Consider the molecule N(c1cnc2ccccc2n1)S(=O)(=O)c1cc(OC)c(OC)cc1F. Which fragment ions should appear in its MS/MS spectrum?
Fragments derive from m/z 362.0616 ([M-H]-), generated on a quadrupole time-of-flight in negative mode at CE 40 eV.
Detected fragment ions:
117.0464 28
144.0564 11 C8H6N3-
192.0571 5
219.0444 6
220.0510 19
232.0515 7
248.0461 24
252.0582 28
296.0137 34 C14H6N3O3S-
298.0281 7 C14H8N3O3S-
311.0015 100 C14H5N3O4S-
326.0252 84 C15H8N3O4S-
